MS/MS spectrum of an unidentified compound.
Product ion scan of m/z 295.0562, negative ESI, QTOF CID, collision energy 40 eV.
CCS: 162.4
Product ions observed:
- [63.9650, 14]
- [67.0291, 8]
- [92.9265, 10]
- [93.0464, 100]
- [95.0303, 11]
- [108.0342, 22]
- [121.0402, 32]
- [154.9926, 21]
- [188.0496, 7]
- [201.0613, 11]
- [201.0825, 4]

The [M-H]- assignment implies a neutral mass of 295.0562 + 1.0073 = 296.0635 Da.
Formula: C13H13FN2O3S, +1.3 ppm, RDBE 8 (one of 60 candidates at 10 ppm).
Breaking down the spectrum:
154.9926 C5H3N2O2S-, loss of C8H9FO
121.0402 C6H5N2O-, loss of C7H7FO2S
95.0303 C6H4F-, loss of C7H8N2O3S
Explained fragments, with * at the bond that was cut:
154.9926 *c1cccnc1NS(*)(=O)=O
121.0402 *Nc1ncccc1OC
95.0303 *c1cccc(F)c1
Best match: COc1cccnc1NS(=O)(=O)Cc1cccc(F)c1 [C13H13FN2O3S]
